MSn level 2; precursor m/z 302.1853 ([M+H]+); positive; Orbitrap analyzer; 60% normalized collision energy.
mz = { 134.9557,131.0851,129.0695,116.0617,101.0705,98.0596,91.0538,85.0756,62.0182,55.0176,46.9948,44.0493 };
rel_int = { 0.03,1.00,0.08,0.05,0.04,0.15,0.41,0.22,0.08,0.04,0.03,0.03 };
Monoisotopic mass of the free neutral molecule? 301.1790
Any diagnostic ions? 91.0538 = benzyl/tropylium
Predicted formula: C17H23N3O2
What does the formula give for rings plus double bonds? 8
2D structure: O=C1CCN(CC(=O)NC2CCCc3ccccc32)CCN1
